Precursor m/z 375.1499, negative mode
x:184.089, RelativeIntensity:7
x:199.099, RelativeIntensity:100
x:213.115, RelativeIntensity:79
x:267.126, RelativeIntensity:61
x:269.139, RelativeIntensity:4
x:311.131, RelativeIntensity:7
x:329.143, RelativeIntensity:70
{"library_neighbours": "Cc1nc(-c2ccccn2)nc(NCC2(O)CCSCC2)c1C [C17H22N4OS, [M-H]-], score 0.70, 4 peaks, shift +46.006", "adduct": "[M+HCOO]-", "candidate_formulas": "C17H22N4OS (+0.8 ppm), C11H25Cl2FN6 (+4.6 ppm), C16H27ClN2OS (-4.7 ppm); 45 CHNOPSFCl formulas within 10 ppm", "formula": "C17H22N4OS", "fragments": "329.143 C17H21N4OS-; 267.126 C15H15N4O-; 213.115 C12H13N4-; 199.099 C11H11N4-; 184.089 C11H10N3-", "neutral_losses": "CH2O2 (formic acid from the adduct) to 329.143", "smiles": "Cc1nc(-c2ccncc2)nc(NCC2(O)CCSCC2)c1C", "instrument": "Bruker timsTOF Pro 2", "collision_energy": "40 eV", "ccs": "193.4"}
